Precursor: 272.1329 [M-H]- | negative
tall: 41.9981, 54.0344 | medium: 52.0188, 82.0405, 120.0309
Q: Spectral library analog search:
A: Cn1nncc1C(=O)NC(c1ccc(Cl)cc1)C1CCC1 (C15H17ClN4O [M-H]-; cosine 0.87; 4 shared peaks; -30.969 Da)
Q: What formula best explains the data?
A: C11H17F2N5O
Q: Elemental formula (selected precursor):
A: C11H16F2N5O-
Q: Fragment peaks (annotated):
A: 82.0405 C3H4N3-, 54.0344 C3H4N-, 52.0188 C3H2N-, 41.9981 CNO-
Q: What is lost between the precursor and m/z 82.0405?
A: C8H12F2N2O
Q: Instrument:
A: Orbitrap ID-X
Q: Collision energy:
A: 60% (normalized)
